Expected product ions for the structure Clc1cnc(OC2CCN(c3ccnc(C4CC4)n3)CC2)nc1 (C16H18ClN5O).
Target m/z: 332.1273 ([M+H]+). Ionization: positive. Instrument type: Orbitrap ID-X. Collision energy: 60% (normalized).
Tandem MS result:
intense at m/z 148.087.
moderate at m/z 119.060 / 174.103 / 202.134.
faint at m/z 81.045 / 131.001 / 135.092.
